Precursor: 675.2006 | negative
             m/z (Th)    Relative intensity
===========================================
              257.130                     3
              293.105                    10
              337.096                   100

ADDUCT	[2M-H]-
FORMULA	C16H19ClN2O4
RDBE	8
SMILES	C1(C(=O)NC(C)C(=O)Nc2ccc(Cl)c(C(=O)O)c2)CCCC1
INSTRUMENT	Bruker timsTOF Pro 2
COLLISION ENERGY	20 eV
CCS	288.9
